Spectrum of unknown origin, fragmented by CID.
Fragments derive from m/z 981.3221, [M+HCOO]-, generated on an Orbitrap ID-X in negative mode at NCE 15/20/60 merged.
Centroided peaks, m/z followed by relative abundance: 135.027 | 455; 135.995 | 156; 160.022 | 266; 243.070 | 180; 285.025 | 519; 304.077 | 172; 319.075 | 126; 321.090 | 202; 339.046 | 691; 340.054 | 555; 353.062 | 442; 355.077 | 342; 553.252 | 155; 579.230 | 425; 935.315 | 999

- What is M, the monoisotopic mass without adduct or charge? 936.3250
- Assign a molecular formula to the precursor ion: C49H55Cl2N10O4S2-
- Identify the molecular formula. C48H54Cl2N10O2S2
- Equivalents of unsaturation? 26
- Structure, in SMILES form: Cc1sc2c(c1C)C(c1ccc(Cl)cc1)=NC(CC(=O)NCCCCCCCCCCNC(=O)CC1N=C(c3ccc(Cl)cc3)c3c(sc(C)c3C)-n3c(C)nnc31)c1nnc(C)n1-2
